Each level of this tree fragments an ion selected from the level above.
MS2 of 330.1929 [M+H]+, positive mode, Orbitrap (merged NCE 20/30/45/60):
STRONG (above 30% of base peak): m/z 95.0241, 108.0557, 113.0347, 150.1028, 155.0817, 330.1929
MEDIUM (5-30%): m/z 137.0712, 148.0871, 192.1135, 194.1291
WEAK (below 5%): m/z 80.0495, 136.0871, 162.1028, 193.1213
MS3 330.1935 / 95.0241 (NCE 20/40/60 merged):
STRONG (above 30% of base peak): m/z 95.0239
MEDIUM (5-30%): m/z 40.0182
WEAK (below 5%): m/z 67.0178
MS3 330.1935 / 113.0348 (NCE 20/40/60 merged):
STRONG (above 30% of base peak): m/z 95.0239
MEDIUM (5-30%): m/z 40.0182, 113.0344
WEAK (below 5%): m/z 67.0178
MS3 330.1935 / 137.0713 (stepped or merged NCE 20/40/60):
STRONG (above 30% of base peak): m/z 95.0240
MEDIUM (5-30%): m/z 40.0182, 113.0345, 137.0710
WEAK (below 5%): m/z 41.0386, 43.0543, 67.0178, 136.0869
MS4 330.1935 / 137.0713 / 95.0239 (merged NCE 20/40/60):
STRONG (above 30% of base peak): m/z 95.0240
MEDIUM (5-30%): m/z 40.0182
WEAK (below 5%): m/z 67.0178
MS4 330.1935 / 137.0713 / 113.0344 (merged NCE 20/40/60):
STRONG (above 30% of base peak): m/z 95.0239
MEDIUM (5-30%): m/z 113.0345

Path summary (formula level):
C17H24N5O2+, minus C13H21N3O gives C4H3N2O+
C17H24N5O2+, minus C10H15N3O gives C7H9N2O+, minus C3H6 gives C4H3N2O+
Question: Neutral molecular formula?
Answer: C17H23N5O2
Question: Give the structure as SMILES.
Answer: CC(C)n1ccc(C(=O)N(C)c2ccc(N3CCOCC3)nc2)n1
